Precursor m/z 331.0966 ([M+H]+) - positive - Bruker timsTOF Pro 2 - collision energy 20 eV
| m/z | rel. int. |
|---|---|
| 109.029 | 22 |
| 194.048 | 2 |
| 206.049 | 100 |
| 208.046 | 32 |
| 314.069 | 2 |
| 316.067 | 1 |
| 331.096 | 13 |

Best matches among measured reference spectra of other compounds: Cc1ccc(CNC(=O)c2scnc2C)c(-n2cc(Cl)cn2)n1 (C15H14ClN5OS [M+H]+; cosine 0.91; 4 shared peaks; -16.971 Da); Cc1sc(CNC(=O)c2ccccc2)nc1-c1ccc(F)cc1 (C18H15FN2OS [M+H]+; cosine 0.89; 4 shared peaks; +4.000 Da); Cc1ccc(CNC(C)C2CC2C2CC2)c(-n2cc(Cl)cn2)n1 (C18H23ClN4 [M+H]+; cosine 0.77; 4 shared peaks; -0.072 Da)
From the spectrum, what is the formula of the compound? C16H15ClN4O2
Fragment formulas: 206.049 C10H9ClN3+; 109.029 C6H5O2+
Sum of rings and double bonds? 11
Functional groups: amide, pyridine, furan, pyrazole, aryl chloride
Suggested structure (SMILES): N(Cc1ccc(C)nc1-n1cc(Cl)cn1)C(=O)c1ccoc1C
Proper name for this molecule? N-{[2-(4-chloro-1H-pyrazol-1-yl)-6-methylpyridin-3-yl]methyl}-2-methylfuran-3-carboxamide
